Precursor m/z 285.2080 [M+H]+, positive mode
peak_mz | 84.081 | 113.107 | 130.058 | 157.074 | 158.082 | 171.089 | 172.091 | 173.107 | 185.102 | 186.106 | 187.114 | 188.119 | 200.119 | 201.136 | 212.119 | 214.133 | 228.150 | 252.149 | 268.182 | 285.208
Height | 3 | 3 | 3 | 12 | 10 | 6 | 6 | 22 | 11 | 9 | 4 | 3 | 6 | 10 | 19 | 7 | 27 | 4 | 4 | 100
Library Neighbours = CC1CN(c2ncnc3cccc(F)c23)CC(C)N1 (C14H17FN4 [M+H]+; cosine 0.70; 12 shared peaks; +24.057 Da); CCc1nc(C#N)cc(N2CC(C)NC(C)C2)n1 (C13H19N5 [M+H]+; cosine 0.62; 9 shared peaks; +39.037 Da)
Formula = C17H24N4
Neutral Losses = H3N (ammonia) to 268.182
Groups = secondary amine; benzene ring; piperazine; pyrimidine
Smiles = CC1CN(c2ncnc3ccc(C(C)C)cc23)CC(C)N1
Instrument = Bruker timsTOF Pro 2
Collision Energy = 20/40/60 eV combined
Ccs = 170.1
